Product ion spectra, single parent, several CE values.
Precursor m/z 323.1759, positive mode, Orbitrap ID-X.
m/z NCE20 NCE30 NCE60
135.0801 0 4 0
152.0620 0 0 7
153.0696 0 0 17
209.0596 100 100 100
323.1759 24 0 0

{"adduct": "[M+H]+", "formula": "C20H22N2O2", "name": "{2-[(4-ethyl-1-piperazinyl)carbonyl]phenyl}(phenyl)methanone", "smiles": "CCN1CCN(C(=O)c2ccccc2C(=O)c2ccccc2)CC1"}
